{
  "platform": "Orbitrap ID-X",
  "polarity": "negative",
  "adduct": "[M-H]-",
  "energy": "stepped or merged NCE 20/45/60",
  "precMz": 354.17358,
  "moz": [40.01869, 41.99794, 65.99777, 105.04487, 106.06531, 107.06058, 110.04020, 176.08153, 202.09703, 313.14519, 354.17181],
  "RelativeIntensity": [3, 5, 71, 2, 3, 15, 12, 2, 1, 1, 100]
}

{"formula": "C19H22FN5O", "fragments": "41.99794 CNO-; 40.01869 C2H2N-", "groups": "lactam; aniline nitrogen; nitrile; guanidine; benzene ring; piperazine; aryl fluoride", "smiles": "N#CC1C(=O)NC(N2CCN(c3ccccc3F)CC2)=NC12CCCC2"}
